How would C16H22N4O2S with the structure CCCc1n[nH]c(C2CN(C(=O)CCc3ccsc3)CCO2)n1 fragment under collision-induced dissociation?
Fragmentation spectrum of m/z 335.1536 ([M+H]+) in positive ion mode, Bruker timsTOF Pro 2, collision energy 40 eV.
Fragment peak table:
m/z	246.105	224.074	197.140	182.064	179.130	154.098	153.114	152.118	138.103	126.103	112.088	111.027	99.006	97.011	86.061	72.044
height	0.03	0.11	1.00	0.05	0.11	0.73	0.04	0.02	0.08	0.59	0.06	0.31	0.03	0.77	0.07	0.06
CCS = 172.1
